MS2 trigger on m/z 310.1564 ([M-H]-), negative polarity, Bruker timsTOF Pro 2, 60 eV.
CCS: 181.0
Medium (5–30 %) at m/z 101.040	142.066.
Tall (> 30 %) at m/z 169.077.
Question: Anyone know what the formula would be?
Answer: C18H21N3O2
Question: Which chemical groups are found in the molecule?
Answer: alcohol; urea; benzene ring; pyridine; pyrrolidine
Question: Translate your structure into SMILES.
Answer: O=C(Nc1ccnc(-c2ccccc2)c1)N1CCCC1CCO
